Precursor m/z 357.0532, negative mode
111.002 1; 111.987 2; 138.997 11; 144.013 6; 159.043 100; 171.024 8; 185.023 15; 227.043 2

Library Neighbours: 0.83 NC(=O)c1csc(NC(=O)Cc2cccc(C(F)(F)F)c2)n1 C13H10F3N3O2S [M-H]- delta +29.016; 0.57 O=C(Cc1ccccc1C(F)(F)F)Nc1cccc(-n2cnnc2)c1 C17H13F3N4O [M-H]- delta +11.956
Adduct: [M-H]-
Neutral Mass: 358.0599
Candidate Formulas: C15H13F3N2O3S (+1.6 ppm), C17H14N2O5S (-5.2 ppm), C10H16F2N4O4S2 (+6.6 ppm); 153 CHNOPSFCl formulas within 10 ppm
Formula: C15H13F3N2O3S
Fragments: 159.043 C8H6F3-, 144.013 C5H6NO2S-, 138.997 C5H3N2OS-
Smiles: COC(=O)Cc1csc(NC(=O)Cc2cccc(C(F)(F)F)c2)n1
Instrument: Bruker timsTOF Pro 2
Collision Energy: 40 eV
Ccs: 184.5
